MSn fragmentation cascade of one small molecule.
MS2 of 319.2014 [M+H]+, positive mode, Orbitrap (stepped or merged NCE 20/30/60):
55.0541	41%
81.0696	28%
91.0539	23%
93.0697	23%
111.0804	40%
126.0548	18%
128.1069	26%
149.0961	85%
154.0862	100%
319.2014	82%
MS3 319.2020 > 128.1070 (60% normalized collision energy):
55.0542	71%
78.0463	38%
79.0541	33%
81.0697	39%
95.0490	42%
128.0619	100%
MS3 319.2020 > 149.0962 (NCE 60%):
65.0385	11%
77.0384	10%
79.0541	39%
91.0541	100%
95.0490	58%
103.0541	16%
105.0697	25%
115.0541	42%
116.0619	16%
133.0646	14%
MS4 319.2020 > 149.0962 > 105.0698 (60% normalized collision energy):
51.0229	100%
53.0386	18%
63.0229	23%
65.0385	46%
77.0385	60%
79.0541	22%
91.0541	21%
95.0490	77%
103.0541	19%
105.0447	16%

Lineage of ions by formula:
C18H27N2O3+ -(C11H13NO2)-> C7H14NO+
C18H27N2O3+ -(C8H14N2O2)-> C10H13O+ -(C2H4O)-> C8H9+
- Which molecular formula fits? C18H26N2O3
- Propose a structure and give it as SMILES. Cc1cc(CCNC(=O)N2CCC3(CCOC3)C2)cc(C)c1O
